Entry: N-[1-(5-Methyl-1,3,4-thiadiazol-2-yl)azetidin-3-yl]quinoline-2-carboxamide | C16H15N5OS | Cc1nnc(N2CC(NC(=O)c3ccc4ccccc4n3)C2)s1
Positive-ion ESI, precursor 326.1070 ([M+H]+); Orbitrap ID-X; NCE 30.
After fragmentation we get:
130.0651 49 C9H8N+
146.0599 26
154.0432 62 C6H8N3S+
174.0550 12
197.0491 69 C7H9N4OS+
199.0865 14 C12H11N2O+
211.0866 100 C13H11N2O+
326.1069 79 C16H16N5OS+
